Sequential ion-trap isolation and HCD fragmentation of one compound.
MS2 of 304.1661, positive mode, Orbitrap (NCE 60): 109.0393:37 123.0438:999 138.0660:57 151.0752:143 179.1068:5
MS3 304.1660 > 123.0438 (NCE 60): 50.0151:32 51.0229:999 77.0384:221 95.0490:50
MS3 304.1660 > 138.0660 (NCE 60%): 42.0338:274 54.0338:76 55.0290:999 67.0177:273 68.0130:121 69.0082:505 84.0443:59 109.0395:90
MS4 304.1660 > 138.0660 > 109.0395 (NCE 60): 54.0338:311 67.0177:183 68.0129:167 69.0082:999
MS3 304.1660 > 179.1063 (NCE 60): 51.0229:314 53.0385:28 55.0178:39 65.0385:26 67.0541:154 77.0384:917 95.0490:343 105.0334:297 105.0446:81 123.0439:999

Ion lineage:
C16H22N3O3+ -(C10H14O2)-> C6H8N3O+ -(CH3N)-> C5H5N2O+
C16H22N3O3+ -(C5H7N3O)-> C11H15O2+
- Ion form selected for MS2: [M+H]+
- Molecular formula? C16H21N3O3
- Structure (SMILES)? CCOc1ccc(CNc2nc(=O)cc(C)[nH]2)cc1OCC
